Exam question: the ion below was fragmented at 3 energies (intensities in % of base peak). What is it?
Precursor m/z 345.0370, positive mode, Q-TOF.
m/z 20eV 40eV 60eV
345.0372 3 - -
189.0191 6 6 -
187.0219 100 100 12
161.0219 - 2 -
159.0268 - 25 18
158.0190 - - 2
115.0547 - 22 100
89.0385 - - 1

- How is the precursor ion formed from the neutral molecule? [M+H]+
- Key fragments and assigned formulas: 187.0219 C11H7OS+, 159.0268 C10H7S+
- Chemical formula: C16H12N2O3S2
- Structure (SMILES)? O=C(O)c1csc(CNC(=O)c2sccc2-c2ccccc2)n1
